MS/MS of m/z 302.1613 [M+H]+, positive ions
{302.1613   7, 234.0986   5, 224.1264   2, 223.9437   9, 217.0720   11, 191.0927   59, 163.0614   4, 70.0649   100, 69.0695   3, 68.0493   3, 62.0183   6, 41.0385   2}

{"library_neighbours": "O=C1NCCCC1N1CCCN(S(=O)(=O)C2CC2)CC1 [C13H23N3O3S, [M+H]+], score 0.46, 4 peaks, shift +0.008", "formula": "C15H19N5O2", "smiles": "C1CCC(NC(=O)N2CCC(Oc3nccnc3C#N)C2)C1", "instrument": "Orbitrap ID-X, MSn scans merged into one pseudo-MS2", "collision_energy": "NCE 20/30/40/60 merged"}
